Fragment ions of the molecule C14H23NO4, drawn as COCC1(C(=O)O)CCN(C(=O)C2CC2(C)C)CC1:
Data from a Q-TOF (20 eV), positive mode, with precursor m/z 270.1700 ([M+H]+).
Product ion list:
tall (above 30% of base peak) at m/z 97.065 [C6H9O+], 174.113 [C8H16NO3+].
medium (5-30%) at m/z 156.102 [C8H14NO2+], 200.092 [C9H14NO4+], 270.170 [C14H24NO4+].
short (below 5%) at m/z 96.081 [C6H10N+], 128.107 [C7H14NO+], 142.086 [C7H12NO2+].
Ion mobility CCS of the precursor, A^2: 161.1
